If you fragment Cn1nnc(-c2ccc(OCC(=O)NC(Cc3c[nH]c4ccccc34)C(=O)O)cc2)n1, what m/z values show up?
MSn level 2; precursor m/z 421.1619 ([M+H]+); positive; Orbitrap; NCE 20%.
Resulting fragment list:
+++ over 30% at m/z 130.0652 [C9H8N+],188.0708 [C11H10NO2+],375.1567 [C20H19N6O2+].
++ 5 to 30% at m/z 159.0918 [C10H11N2+],234.0988 [C10H12N5O2+],316.1084,403.1521 [C21H19N6O3+],421.1624 [C21H21N6O4+].
+ up to 5% at m/z 170.0601 [C11H8NO+],171.0919 [C11H11N2+],304.1045 [C13H14N5O4+],347.1507.
